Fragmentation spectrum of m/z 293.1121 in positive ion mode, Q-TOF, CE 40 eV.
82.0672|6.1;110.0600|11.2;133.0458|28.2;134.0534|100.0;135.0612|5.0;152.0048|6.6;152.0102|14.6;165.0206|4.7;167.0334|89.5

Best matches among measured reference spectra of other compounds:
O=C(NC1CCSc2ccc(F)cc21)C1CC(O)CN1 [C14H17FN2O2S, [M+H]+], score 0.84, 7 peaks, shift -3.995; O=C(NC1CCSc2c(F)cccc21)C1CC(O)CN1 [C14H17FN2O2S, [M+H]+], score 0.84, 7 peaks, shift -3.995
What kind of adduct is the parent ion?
[M+H]+
Possible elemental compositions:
C15H17FN2OS (+0.9 ppm), C13H22FO2PS (-4.8 ppm), C9H20Cl2F2N4 (+5.2 ppm), C8H14F2N8S (+6.2 ppm), C15H12N6O (-8.3 ppm); 36 CHNOPSFCl formulas within 10 ppm
Which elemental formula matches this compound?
C15H17FN2OS
Inferred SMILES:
S1CCC(NCc2c(C)noc2C)c2cccc(F)c21
